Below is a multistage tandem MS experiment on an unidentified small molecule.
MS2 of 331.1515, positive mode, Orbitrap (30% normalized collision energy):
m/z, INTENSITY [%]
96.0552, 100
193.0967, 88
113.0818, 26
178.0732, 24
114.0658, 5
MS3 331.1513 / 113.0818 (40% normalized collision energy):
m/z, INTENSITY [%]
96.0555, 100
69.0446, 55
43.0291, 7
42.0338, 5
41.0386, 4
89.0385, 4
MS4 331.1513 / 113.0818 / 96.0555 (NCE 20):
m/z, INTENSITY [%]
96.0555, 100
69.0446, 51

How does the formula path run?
C15H19N6O3+, minus C11H10N2O3 gives C4H9N4+, minus H3N gives C4H6N3+
{"adduct": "[M+H]+", "formula": "C15H18N6O3", "smiles": "c1nn(C)nc1CNC(=O)Nc1cc2c(cc1OC)CCC(=O)N2"}
